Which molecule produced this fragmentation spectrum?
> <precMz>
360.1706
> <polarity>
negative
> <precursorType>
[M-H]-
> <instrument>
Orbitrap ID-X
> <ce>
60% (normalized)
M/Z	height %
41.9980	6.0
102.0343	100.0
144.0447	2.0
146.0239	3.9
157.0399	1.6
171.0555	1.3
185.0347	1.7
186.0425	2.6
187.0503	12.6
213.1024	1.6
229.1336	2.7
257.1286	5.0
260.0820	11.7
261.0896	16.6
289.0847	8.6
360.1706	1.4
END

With [M-H]- as the ion type, we get M = 360.1706 + 1.0073 = 361.1779.
5 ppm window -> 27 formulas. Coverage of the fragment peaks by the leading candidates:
C17H24ClN7 -0.8 ppm, 77%
C15H20FN9O +1.1 ppm, 81%
C22H23N3O2 -3.2 ppm, 100%
C14H25ClFN7O -4.0 ppm, 83%
Fragment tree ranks C22H23N3O2 first (-3.2 ppm, RDBE 13).
How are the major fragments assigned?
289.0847 C17H11N3O2-, loss of C5H11
260.0820 C16H10N3O-, loss of C6H12O
187.0503 C10H7N2O2-, loss of C12H15N
102.0343 C7H4N-, loss of C15H18N2O2
41.9980 CNO-, loss of C21H22N2O; cyanate
This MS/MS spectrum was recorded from CC(C)CCN1C(=O)CCc2cc(NC(=O)c3ccc(C#N)cc3)ccc21, which has the formula C22H23N3O2.
